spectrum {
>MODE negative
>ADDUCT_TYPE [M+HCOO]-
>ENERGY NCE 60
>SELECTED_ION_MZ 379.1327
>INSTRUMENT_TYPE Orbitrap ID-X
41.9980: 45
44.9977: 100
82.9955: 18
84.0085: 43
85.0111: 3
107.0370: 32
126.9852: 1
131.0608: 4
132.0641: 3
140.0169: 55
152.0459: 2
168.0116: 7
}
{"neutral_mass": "334.1351", "precursor_ion": "C18H23N2O5S-", "fragments": "140.0169 C6H6NOS-; 84.0085 C3H2NO2-; 41.9980 CNO-", "diagnostic_ions": "41.9980 = cyanate", "formula": "C17H22N2O3S", "rdbe": "8", "groups": "alcohol; urea; benzene ring; thiophene", "smiles": "CCCCOc1ccc(NC(=O)NCC(O)c2cccs2)cc1"}
